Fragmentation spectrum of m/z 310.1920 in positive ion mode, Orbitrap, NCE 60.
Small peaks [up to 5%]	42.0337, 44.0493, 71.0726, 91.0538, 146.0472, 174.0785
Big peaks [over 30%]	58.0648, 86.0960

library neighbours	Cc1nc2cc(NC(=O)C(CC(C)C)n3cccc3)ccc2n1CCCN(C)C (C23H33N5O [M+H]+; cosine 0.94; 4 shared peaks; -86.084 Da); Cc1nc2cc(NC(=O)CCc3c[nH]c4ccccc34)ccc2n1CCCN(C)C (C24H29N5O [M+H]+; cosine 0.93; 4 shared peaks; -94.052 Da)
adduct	[M+H]+
neutral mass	309.1841
formula	C19H23N3O
fragments	91.0538 C7H7+; 86.0960 C5H12N+; 58.0648 C3H8N+
groups	tertiary amine; benzene ring; pyrazole
smiles	CN(C)CCCOc1nn(Cc2ccccc2)c2ccccc12
name	Benzydamine
